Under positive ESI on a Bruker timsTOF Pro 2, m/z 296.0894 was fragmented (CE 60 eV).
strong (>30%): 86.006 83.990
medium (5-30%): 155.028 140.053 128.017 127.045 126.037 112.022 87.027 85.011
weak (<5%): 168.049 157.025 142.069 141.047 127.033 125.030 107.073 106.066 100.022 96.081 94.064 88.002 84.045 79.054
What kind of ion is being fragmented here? [M+H]+. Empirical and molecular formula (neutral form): C13H17N3OS2. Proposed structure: Cc1nc(NC(=O)c2cnc(C(C)(C)C)s2)sc1C.
